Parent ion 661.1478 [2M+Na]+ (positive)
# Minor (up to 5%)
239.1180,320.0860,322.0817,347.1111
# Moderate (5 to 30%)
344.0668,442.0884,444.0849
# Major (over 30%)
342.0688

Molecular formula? C14H16ClF2NO3. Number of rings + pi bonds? 6. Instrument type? Bruker timsTOF Pro 2. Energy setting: 40 eV. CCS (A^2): 243.4.
